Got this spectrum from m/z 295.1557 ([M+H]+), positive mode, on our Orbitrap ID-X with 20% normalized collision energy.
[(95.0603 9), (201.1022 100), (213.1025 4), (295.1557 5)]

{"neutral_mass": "294.1481", "candidate_formulas": "C17H18N4O (+1.2 ppm), C9H19F5N4O (+1.8 ppm), C13H23FO6 (+1.9 ppm), C15H23N2O2P (-4.4 ppm), C16H23ClN2O (-5.0 ppm); 10 CHNOPSFCl formulas within 5 ppm", "formula": "C17H18N4O", "precursor_ion": "C17H19N4O+", "fragments": "213.1025 C13H13N2O+; 201.1022 C12H13N2O+; 95.0603 C5H7N2+", "rdbe": "11", "name": "alosetron", "smiles": "Cc1[nH]cnc1CN1CCc2c(c3ccccc3n2C)C1=O"}
